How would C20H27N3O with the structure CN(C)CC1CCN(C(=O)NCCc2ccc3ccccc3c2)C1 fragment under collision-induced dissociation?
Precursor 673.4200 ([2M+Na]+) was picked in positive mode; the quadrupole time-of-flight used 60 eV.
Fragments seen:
(151.121,85) <C7H16N2Na+>
(155.117,25) <C8H15N2O+>
(220.074,242) <C13H11NNaO+>
(348.206,999) <C20H27N3NaO+>
